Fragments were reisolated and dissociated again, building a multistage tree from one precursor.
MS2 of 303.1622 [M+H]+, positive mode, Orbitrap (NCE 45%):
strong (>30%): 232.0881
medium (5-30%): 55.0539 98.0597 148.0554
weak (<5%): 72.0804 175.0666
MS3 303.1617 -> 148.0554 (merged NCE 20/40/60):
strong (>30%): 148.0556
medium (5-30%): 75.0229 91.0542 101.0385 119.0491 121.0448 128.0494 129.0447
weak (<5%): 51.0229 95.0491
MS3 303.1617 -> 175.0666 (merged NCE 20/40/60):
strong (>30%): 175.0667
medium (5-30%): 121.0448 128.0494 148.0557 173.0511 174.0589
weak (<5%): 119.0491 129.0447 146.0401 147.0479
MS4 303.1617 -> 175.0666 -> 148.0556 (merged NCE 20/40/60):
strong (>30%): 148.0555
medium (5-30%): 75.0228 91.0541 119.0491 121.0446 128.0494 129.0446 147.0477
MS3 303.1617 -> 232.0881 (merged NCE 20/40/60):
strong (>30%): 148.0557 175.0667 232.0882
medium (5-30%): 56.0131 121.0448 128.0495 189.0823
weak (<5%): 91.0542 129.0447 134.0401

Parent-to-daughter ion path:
C16H20FN4O+ -(C6H12N2O)-> C10H8FN2+ -(CHN)-> C9H7FN+
C16H20FN4O+ -(C4H9N)-> C12H11FN3O+
Question: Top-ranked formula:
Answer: C16H19FN4O
Question: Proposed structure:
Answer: Cc1nccn1-c1ccc(F)cc1CNC(=O)N1CCCC1
